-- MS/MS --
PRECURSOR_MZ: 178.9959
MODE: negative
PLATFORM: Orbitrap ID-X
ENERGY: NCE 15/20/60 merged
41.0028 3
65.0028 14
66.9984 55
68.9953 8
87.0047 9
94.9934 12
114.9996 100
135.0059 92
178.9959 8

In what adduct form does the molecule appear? [M-H]-. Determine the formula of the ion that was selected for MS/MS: C6H2F3O3-. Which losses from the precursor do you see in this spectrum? CO2 (carbon dioxide) to 135.0059. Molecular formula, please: C6H3F3O3. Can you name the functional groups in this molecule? carboxylic acid, furan, trifluoromethyl. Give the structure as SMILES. O=C(O)c1ccc(C(F)(F)F)o1.
